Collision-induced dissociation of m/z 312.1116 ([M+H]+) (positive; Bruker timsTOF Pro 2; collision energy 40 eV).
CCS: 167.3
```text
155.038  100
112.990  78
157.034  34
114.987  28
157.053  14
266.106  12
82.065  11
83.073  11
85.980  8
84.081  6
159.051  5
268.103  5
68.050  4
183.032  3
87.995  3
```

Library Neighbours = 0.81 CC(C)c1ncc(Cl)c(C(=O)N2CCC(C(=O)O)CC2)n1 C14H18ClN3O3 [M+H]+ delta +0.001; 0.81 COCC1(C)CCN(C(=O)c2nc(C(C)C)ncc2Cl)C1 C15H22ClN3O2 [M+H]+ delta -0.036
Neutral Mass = 311.1037
Formula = C14H18ClN3O3
Fragments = 157.053 C7H10ClN2+, 155.038 C7H8ClN2+, 112.990 C4H2ClN2+
Groups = carboxylic acid, amide, pyrrolidine, pyrimidine, aryl chloride
Smiles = CC(C)c1ncc(Cl)c(C(=O)N2CCC(C)(C(=O)O)C2)n1
Name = 1-[5-chloro-2-(propan-2-yl)pyrimidine-4-carbonyl]-3-methylpyrrolidine-3-carboxylic acid
